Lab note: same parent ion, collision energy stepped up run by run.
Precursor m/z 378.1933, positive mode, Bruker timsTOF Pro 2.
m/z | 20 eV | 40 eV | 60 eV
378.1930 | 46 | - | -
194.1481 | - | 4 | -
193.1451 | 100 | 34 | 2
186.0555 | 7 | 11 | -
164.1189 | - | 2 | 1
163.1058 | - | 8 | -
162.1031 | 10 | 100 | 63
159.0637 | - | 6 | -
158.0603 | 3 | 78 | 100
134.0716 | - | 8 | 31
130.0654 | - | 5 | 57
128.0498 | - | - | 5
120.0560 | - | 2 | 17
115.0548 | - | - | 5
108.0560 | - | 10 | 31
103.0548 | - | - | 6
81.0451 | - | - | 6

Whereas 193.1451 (C10H17N4+) is the most intense fragment under gentle conditions, 158.0603 (C10H8NO+) prevails under harsh ones.
Adduct	[M+H]+
Fragments	193.1451 C10H17N4+, 186.0555 C11H8NO2+, 162.1031 C9H12N3+, 158.0603 C10H8NO+, 134.0716 C7H8N3+, 130.0654 C9H8N+, 120.0560 C6H6N3+, 108.0560 C5H6N3+
Formula	C21H23N5O2
Name	N-methyl-2-(2-oxo-1,2-dihydroquinolin-3-yl)-N-[1-(pyridazin-3-yl)piperidin-3-yl]acetamide
Smiles	CN(C(=O)Cc1cc2ccccc2[nH]c1=O)C1CCCN(c2cccnn2)C1
